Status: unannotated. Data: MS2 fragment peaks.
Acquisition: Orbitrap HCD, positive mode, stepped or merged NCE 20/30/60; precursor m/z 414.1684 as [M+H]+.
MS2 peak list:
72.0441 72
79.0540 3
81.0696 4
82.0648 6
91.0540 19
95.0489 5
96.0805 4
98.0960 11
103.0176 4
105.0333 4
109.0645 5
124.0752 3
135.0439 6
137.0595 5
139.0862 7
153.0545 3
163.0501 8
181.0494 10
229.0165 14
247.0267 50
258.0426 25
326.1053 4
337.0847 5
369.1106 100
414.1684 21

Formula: C18H27N3O6S
Groups: ester, methoxy, sulfonamide, urea, benzene ring, piperidine
Smiles: COC(=O)c1ccc(OC)c(S(=O)(=O)NCC2CCN(C(=O)N(C)C)CC2)c1
